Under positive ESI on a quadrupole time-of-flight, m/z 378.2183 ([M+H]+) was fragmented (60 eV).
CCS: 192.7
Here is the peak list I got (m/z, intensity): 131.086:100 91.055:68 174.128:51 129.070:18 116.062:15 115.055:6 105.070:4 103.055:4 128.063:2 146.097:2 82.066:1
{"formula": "C23H27N3O2", "smiles": "CC(C(=O)Nc1ccccc1N1CCCC1=O)N1CCC(c2ccccc2)C1", "name": "N-[2-(2-oxopyrrolidin-1-yl)phenyl]-2-(3-phenylpyrrolidin-1-yl)propanamide"}
